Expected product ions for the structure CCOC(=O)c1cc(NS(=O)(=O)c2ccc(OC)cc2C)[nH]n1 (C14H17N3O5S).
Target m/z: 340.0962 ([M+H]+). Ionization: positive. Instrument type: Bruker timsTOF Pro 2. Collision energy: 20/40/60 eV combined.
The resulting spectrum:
108.058 , 11
121.066 , 11
122.073 , 8
169.033 , 10
185.027 , 7
294.055 , 100
340.097 , 9
CCS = 182.0
